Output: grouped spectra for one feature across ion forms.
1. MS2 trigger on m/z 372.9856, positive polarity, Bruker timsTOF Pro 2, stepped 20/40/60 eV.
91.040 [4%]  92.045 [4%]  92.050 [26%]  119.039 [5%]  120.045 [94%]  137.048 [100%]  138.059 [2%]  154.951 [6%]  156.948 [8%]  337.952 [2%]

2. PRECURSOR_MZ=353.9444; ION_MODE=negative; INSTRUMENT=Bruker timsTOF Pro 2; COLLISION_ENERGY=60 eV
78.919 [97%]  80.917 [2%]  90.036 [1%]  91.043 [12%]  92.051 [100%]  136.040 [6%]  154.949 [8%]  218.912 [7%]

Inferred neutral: 354.9518 from 372.9856 as [M+NH4]+, 354.9517 from 353.9444 as [M-H]-
formula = C13H10BrNO4S
fragments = from the [M-H]- precursor, 218.912 C6H4BrO2S-; 154.949 C6H4Br-; 92.051 C6H6N-; 91.043 C6H5N-; 78.919 Br-
smiles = O=C(O)c1cccc(NS(=O)(=O)c2ccc(Br)cc2)c1
name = 3-(4-bromobenzenesulfonamido)benzoic acid
